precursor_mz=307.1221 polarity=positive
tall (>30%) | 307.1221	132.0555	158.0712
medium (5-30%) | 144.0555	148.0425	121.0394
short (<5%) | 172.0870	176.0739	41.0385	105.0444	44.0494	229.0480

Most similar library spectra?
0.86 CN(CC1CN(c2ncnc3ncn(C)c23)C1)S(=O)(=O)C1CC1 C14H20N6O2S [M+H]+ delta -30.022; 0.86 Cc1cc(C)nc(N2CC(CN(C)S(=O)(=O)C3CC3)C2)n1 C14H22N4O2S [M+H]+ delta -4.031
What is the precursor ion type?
[M+H]+
Give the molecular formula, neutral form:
C14H18N4O2S
What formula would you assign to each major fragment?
172.0870 C10H10N3+, 158.0712 C9H8N3+, 148.0425 C5H10NO2S+, 144.0555 C8H6N3+, 132.0555 C7H6N3+
Which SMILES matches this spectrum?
c1(N2CC(CN(C)S(=O)(=O)C3CC3)C2)cccc(C#N)n1
Which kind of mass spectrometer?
Orbitrap ID-X
Which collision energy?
merged NCE 20/45/60
